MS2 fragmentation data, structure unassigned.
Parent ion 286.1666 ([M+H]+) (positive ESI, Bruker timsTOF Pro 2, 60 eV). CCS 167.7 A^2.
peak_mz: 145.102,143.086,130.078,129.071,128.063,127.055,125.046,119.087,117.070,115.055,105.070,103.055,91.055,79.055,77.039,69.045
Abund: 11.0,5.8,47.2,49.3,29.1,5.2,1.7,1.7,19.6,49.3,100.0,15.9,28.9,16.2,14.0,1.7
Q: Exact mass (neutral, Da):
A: 285.1590
Q: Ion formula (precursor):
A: C15H20N5O+
Q: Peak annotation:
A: 129.071 C10H9+, 115.055 C9H7+, 105.070 C8H9+
Q: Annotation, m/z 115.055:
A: C9H7+
Q: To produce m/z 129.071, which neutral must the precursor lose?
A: C5H11N5O
Q: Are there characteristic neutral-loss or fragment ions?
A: 91.055 = benzyl/tropylium; 77.039 = phenyl
Q: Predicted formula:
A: C15H19N5O
Q: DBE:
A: 9
Q: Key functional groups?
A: amide, benzene ring, pyrrolidine
Q: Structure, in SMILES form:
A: Cc1ccc(C2CCCN2C(=O)CCc2nn[nH]n2)cc1
